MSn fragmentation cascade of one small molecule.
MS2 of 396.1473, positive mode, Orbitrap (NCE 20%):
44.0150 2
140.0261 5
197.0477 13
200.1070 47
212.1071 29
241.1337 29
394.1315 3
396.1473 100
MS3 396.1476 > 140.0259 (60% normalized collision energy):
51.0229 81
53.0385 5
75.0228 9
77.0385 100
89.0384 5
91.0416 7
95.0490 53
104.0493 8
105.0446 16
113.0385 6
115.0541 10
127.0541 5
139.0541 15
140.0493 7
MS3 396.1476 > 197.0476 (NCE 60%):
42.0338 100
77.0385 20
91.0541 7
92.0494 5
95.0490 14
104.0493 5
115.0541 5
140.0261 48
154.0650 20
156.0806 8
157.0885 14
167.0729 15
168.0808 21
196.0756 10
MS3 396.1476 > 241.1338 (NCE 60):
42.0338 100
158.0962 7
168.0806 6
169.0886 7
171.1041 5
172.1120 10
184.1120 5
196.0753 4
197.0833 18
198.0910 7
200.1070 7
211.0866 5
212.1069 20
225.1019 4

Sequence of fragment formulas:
C22H23ClN3O2+ -(C15H16N2O2)-> C7H7ClN+
C22H23ClN3O2+ -(C13H13NO)-> C9H10ClN2O+
C22H23ClN3O2+ -(C7H6ClNO)-> C15H17N2O+
1. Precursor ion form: [M+H]+
2. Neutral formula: C22H22ClN3O2
3. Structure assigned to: N-(2-CHLOROPHENYL)-2-{5,8-DIMETHYL-10-OXO-1H,2H,3H,4H,5H,10H-BENZO[B]1,6-NAPHTHYRIDIN-2-YL}ACETAMIDE
4. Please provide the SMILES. Cc1ccc2c(c1)c(=O)c1c(n2C)CCN(CC(=O)Nc2ccccc2Cl)C1
